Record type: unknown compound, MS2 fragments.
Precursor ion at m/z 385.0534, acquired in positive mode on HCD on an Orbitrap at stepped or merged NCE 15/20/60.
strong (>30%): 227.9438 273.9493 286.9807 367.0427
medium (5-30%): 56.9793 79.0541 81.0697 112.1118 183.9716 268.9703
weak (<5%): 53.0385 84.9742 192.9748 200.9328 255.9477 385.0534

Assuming [M+H]+, subtracting the adduct gives 385.0534 - 1.0073 = 384.0461 Da for the neutral.
Of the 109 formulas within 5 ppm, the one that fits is C17H18Cl2N2O2S (-1.3 ppm, RDBE 9).
Here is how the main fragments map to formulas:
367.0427 C17H17Cl2N2OS+, loss of water (H2O)
286.9807 C11H9Cl2N2OS+, loss of C6H10O
268.9703 C11H7Cl2N2S+, loss of C6H12O2
227.9438 C9H4Cl2NS+, loss of C8H15NO2
112.1118 C7H14N+, loss of C10H5Cl2NO2S
81.0697 C6H9+, loss of C11H10Cl2N2O2S
79.0541 C6H7+, loss of C11H12Cl2N2O2S
Which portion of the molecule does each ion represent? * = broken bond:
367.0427 *C1(CN(C)C(=O)c2csc(-c3ccc(Cl)cc3Cl)n2)CCCC1
286.9807 *N(C)C(=O)c1csc(-c2ccc(Cl)cc2Cl)n1
227.9438 *c1csc(-c2ccc(Cl)cc2Cl)n1
112.1118 *N(C)CC1(*)CCCC1
Spectrum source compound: CN(CC1(O)CCCC1)C(=O)c1csc(-c2ccc(Cl)cc2Cl)n1, C17H18Cl2N2O2S.
